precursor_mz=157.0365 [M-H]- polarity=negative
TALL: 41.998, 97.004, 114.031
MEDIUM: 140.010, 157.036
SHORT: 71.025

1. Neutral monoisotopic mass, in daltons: 158.0440
2. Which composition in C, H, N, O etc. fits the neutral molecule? C4H6N4O3
3. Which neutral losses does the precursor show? H3N (ammonia) to 140.010; CHNO (isocyanic acid) to 114.031
4. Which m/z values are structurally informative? 41.998 = cyanate
5. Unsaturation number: 4
6. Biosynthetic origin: Alkaloids / Pseudoalkaloids / Purine alkaloids
7. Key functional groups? imide, urea
8. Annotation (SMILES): NC(=O)NC1NC(=O)NC1=O
9. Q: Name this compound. allantoin
10. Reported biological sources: Aristolochia mollissima, Aristolochia kaempferi, among others
11. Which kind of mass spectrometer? Orbitrap ID-X
12. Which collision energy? NCE 15%
